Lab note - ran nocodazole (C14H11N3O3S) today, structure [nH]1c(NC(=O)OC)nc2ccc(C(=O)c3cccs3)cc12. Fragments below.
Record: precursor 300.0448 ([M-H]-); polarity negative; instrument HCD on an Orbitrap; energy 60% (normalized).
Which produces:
- INTENSE (30-100%): 82.9955,268.0177
- MODERATE (5-30%): 156.0199,157.0276,158.0354,182.0353,208.0507,240.0229
